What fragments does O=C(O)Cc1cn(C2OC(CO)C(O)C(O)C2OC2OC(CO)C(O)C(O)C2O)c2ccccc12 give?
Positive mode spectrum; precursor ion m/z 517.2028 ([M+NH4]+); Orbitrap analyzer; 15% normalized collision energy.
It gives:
strong (>30%): 176.071 338.124
medium (5-30%): 218.082 320.113
